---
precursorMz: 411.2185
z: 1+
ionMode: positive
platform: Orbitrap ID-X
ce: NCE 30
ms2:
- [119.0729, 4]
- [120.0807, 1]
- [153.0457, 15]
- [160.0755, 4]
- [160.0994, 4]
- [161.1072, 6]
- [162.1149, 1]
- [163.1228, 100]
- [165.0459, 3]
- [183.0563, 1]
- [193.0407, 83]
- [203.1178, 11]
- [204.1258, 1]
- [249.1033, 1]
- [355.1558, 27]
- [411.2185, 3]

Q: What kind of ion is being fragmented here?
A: [M+H]+
Q: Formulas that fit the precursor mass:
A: C23H27FN4O2 (-1.4 ppm), C14H29F2N8O2P (-1.7 ppm), C16H32F5N2O2P (-2.3 ppm), C20H33F3O3S (+2.4 ppm); 41 CHNOPSFCl formulas within 5 ppm
Q: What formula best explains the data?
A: C23H27FN4O2
Q: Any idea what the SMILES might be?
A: CC(C)(C)n1c(=O)c2ccc(F)cc2n1CC(=O)N1CCN(c2ccccc2)CC1
Q: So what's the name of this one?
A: 2-TERT-BUTYL-6-FLUORO-1-[2-OXO-2-(4-PHENYLPIPERAZIN-1-YL)ETHYL]-2,3-DIHYDRO-1H-INDAZOL-3-ONE
